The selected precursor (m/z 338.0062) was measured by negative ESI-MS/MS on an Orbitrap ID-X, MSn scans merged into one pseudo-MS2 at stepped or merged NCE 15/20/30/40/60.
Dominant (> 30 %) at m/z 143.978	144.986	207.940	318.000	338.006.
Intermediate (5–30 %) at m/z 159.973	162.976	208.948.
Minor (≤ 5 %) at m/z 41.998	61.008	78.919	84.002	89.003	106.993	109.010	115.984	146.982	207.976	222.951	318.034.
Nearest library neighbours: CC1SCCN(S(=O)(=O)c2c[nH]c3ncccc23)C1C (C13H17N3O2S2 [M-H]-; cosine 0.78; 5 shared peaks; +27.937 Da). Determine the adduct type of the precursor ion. [M-H]-. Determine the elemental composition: C12H12ClF2NO4S. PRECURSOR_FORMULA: C12H11ClF2NO4S-. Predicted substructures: amide, sulfonamide, benzene ring, aryl fluoride, aryl chloride. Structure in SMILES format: O=C(NS(=O)(=O)c1c(Cl)ccc(F)c1F)C1CCCCO1.
